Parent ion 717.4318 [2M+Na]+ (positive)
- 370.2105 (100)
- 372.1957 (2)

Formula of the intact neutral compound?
C19H29N3O3
Which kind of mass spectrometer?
Bruker timsTOF Pro 2
CE:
20 eV
Collision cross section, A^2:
262.4
